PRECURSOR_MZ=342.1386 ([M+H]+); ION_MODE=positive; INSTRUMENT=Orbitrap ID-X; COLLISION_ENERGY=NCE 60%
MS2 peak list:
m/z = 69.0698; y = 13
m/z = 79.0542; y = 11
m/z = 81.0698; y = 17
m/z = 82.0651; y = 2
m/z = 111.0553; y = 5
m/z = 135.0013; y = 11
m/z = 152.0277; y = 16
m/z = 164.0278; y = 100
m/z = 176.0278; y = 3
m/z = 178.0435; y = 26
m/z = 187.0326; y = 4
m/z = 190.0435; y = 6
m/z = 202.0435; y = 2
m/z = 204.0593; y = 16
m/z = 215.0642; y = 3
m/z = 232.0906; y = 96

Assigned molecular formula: C17H19N5OS. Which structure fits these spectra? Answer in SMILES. N1(c2ncnc3sccc23)CCC(COc2ccc(C)nn2)CC1.
